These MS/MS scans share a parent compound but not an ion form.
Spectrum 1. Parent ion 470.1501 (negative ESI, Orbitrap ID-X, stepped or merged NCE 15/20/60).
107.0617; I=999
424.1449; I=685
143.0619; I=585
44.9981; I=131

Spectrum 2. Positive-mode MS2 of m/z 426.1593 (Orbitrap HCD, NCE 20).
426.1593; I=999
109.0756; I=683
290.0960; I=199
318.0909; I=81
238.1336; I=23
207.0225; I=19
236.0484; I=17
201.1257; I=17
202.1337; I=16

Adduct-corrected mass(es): 425.1519 from 470.1501 as [M+HCOO]-; 425.1520 from 426.1593 as [M+H]+.
Q: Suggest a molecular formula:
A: C21H23N5O3S
Q: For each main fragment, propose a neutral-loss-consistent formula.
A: from the [M+HCOO]- precursor, 424.1449 C21H22N5O3S-, 143.0619 C9H7N2-, 107.0617 C6H7N2-
Q: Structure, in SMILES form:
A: Cc1ccc(NC(=O)C2CCCN(S(=O)(=O)c3cnn(-c4ccccc4)c3)C2)nc1
